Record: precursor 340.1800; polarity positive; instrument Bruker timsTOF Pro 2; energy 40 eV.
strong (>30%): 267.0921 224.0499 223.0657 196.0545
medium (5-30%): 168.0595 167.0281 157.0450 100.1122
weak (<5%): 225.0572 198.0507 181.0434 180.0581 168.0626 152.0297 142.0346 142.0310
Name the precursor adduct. [M+H]+
Suggest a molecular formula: C15H25N5O2S
Peak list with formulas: 267.0921 C11H15N4O2S+; 224.0499 C9H10N3O2S+; 196.0545 C8H10N3OS+
Propose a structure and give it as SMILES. CCN(CC)CCNC(=O)Cc1csc(N2CCCNC2=O)n1
